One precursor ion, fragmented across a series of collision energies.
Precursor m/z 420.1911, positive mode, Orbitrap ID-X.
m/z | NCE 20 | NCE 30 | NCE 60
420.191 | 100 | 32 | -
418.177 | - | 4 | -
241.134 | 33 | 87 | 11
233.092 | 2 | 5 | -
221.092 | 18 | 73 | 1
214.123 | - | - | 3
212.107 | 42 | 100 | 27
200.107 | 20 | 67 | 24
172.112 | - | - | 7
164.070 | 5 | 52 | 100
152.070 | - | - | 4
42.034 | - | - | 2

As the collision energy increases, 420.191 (C24H26N3O4+) gives way to 164.070 (C9H10NO2+) as the dominant ion.
1. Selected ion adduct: [M+H]+
2. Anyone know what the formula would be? C24H25N3O4
3. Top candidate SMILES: Cc1cc(C)c2[nH]c3c(c(=O)c2c1)CN(CC(=O)Nc1ccc2c(c1)OCCO2)CC3
